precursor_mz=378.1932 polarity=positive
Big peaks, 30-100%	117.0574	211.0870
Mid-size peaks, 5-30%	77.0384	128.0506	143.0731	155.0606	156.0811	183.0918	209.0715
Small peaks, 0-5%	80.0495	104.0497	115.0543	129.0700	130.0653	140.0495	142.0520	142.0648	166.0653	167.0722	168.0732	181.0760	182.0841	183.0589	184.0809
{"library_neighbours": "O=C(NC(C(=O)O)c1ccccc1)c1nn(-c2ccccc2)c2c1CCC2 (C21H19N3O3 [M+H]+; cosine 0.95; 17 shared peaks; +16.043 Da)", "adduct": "[M+H]+", "neutral_mass": "377.1852", "candidate_formulas": "C18H32FNO2S2 (+0.2 ppm), C21H23N5O2 (+2.0 ppm), C16H31F4NS2 (+6.7 ppm), C19H33Cl2NO2 (-7.7 ppm); 60 CHNOPSFCl formulas within 10 ppm", "formula": "C21H23N5O2", "fragments": "211.0870 C13H11N2O+, 155.0606 C10H7N2+, 77.0384 C6H5+", "name": "3-(3-methyl-1,2,4-oxadiazol-5-yl)-1-{1-phenyl-1H,4H,5H,6H-cyclopenta[c]pyrazole-3-carbonyl}piperidine", "smiles": "Cc1noc(C2CCCN(C(=O)c3nn(-c4ccccc4)c4c3CCC4)C2)n1", "instrument": "Bruker timsTOF Pro 2", "collision_energy": "60 eV", "ccs": "189.6"}
